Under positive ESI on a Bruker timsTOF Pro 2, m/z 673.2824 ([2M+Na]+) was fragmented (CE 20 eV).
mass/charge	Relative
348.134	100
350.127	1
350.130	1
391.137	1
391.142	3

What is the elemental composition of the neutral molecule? C15H23N3O3S.
